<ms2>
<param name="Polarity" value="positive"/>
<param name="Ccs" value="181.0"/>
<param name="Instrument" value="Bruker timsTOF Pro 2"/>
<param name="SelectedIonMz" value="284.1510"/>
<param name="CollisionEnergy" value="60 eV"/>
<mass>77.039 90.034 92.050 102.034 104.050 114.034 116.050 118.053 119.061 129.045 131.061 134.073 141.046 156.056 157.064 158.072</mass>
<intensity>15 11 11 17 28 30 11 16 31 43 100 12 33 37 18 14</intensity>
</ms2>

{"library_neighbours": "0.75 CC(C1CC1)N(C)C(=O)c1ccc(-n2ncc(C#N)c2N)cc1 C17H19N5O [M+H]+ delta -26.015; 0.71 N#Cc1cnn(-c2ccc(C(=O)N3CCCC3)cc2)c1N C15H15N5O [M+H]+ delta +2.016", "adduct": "[M+H]+", "formula": "C15H17N5O", "precursor_ion": "C15H18N5O+", "fragments": "158.072 C9H8N3+, 157.064 C11H9O+, 156.056 C9H6N3+, 141.046 C9H5N2+, 104.050 C7H6N+, 102.034 C7H4N+, 92.050 C6H6N+, 77.039 C6H5+", "diagnostic_ions": "77.039 = phenyl", "groups": "amide; nitrile; benzene ring; pyrazole", "smiles": "CC(C)(C)NC(=O)c1ccc(-n2ncc(C#N)c2N)cc1"}
